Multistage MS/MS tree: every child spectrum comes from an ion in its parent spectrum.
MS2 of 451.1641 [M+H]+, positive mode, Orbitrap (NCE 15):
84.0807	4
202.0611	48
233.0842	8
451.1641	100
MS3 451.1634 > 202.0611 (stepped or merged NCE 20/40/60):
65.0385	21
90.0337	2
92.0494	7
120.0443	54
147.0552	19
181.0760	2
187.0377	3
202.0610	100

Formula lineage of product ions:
C23H24ClN6O2+ -(C13H16ClN3)-> C10H8N3O2+
{"formula": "C23H23ClN6O2", "class": "Organoheterocyclic compounds > Azoles > Triazoles", "name": "Nemorexant", "smiles": "COc1ccc(-n2nccn2)c(C(=O)N2CCCC2(C)c2nc3c(C)c(Cl)ccc3[nH]2)c1"}
